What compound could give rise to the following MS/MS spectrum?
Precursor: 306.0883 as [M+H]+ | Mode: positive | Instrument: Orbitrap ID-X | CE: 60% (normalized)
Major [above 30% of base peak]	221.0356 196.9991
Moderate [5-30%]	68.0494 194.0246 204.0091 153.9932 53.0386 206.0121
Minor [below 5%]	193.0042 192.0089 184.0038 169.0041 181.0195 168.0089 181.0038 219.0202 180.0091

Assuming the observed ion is [M+H]+, M is 306.0883 - 1.0073 = 305.0810 Da.
Mass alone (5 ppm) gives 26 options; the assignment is C12H14F3N3OS, error +0.2 ppm, RDBE 6.
Top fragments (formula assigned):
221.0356 C8H8F3N2S+, loss of C4H7NO
204.0091 C8H5F3NS+, loss of C4H10N2O
194.0246 C7H7F3NS+, loss of C5H8N2O
153.9932 C4H3F3NS+, loss of C8H12N2O
68.0494 C4H6N+, loss of C8H9F3N2OS
Structural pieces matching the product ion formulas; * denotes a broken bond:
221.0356 *C1CCCN1c1ncc(C(F)(F)F)s1
153.9932 *c1ncc(C(F)(F)F)s1
68.0494 *C1CCCN1*
Conclusion: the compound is O=C(NC1CC1)C1CCCN1c1ncc(C(F)(F)F)s1, formula C12H14F3N3OS.
